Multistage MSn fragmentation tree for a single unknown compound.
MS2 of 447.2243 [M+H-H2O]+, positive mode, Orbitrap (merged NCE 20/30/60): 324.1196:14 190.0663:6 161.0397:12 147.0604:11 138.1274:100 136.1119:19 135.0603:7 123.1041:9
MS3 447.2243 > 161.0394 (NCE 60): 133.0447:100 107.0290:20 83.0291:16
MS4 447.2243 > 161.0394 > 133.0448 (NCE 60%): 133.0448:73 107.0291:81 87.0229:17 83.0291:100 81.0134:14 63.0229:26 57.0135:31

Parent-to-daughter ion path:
C28H29F2N2O+ -(C18H23FN2)-> C10H6FO+ -(CO)-> C9H6F+
{"formula": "C28H30F2N2O2", "smiles": "CC1(C)C=C(CN2CC(=Cc3ccc(F)cc3)C(=O)C(=Cc3ccc(F)cc3)C2)C(C)(C)N1O"}
